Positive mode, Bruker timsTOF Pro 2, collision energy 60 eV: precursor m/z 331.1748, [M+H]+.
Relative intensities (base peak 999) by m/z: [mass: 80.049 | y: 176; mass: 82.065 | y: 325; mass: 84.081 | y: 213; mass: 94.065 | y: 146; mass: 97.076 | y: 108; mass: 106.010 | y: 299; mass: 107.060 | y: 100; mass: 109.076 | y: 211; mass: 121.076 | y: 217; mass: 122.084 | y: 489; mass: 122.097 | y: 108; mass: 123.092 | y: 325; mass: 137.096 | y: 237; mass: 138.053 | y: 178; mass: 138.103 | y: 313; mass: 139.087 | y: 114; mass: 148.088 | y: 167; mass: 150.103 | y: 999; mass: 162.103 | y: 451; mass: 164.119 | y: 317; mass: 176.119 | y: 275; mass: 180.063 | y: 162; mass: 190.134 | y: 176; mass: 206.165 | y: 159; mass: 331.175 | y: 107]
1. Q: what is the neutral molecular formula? C15H21F3N4O
2. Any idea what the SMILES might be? Cc1nc(C)c(C)c(N2CCCC(C(=O)NCC(F)(F)F)C2)n1
